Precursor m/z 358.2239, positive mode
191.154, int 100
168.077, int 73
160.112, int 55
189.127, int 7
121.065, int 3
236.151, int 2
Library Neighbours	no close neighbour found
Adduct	[M+H]+
Candidate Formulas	C19H27N5O2 (+0.4 ppm), C15H32FNO7 (+1.0 ppm), C18H31NO6 (+4.2 ppm); 16 CHNOPSFCl formulas within 5 ppm
Formula	C19H27N5O2
Fragments	191.154 C12H19N2+, 168.077 C7H10N3O2+, 160.112 C11H14N+
Rdbe	9
Groups	methoxy, aniline nitrogen, urea, benzene ring, piperidine, pyrazole
Smiles	c1ccc(N2CCCC(N(C)C(=O)Nc3ccn(CCOC)n3)C2)cc1
Instrument	Orbitrap ID-X
Collision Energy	20% (normalized)
